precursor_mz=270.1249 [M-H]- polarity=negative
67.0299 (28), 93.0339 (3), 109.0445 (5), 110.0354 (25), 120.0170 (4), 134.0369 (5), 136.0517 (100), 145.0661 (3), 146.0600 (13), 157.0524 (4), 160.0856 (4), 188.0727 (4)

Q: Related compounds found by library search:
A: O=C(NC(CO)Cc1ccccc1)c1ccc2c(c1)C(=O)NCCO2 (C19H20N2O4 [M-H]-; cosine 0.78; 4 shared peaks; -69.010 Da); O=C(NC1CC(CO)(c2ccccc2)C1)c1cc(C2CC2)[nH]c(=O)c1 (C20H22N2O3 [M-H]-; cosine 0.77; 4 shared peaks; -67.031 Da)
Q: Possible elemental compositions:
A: C15H17N3O2 (+0.4 ppm), C10H18ClN7 (+3.5 ppm), C12H18FN3O3 (-3.8 ppm), C13H16F3N3 (+9.4 ppm); 20 CHNOPSFCl formulas within 10 ppm
Q: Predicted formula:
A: C15H17N3O2
Q: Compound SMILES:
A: COc1cccc(C2CC(NC(=O)c3cc[nH]n3)C2)c1
Q: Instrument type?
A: Bruker timsTOF Pro 2
Q: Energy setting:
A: 40 eV
Q: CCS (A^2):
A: 175.2
